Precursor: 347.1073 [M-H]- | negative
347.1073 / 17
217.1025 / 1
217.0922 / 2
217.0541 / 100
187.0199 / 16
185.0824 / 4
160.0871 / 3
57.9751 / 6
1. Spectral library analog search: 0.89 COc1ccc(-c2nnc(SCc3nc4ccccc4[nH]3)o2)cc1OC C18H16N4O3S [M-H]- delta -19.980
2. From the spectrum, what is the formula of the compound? C18H16N6S
3. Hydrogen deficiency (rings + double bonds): 14
4. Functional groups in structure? thioether, benzene ring, imidazole
5. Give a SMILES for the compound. CCn1c2ccccc2n2c(SCc3nc4ccccc4[nH]3)nnc12
6. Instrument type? Orbitrap ID-X
7. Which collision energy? NCE 15
